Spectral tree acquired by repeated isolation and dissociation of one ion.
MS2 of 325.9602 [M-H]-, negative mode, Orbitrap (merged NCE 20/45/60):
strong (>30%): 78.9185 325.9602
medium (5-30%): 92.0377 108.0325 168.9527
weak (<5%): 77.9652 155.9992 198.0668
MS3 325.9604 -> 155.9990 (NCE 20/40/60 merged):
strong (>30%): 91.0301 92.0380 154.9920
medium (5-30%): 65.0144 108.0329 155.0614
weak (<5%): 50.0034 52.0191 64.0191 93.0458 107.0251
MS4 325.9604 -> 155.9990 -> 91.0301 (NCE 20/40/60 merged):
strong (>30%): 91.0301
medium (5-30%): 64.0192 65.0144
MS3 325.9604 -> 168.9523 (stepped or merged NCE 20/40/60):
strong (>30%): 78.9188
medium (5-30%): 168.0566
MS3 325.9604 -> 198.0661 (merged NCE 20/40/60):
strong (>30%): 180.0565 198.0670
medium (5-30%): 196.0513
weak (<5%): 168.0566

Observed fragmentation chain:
C11H9BrN3O2S- -(C6H5BrN)-> C5H4N2O2S- -(HO2S)-> C5H3N2-
C11H9BrN3O2S- -(C5H5N2O2S)-> C6H4BrN-
{"formula": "C11H10BrN3O2S", "smiles": "NS(=O)(=O)c1cnccc1Nc1cccc(Br)c1"}
